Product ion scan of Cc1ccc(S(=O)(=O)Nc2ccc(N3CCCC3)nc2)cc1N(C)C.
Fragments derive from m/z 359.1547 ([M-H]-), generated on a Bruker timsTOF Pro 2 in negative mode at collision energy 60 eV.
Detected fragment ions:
133.0641 21
161.0954 6
162.1034 60
182.0267 16
198.0575 5
265.1469 4
274.0664 5
279.1616 10
313.0781 5
343.1251 100
344.1356 4
Collision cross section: 193.8
